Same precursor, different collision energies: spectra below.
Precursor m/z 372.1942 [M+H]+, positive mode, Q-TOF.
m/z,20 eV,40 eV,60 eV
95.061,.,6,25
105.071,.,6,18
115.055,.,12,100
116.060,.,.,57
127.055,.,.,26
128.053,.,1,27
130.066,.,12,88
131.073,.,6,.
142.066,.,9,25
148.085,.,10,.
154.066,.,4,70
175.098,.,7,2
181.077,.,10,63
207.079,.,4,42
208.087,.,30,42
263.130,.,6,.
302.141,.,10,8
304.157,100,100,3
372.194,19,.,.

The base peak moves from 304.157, C18H18N5+, at the lowest energy to 115.055, C9H7+, at the highest.
Which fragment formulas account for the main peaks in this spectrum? 304.157 C18H18N5+, 302.141 C18H16N5+, 208.087 C13H10N3+, 207.079 C13H9N3+, 181.077 C12H9N2+, 154.066 C11H8N+, 142.066 C10H8N+, 130.066 C9H8N+. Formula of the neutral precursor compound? C21H21N7. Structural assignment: Cc1cc(C)n(-c2cncc(N3Cc4ccccc4C(n4cccn4)C3)n2)n1.
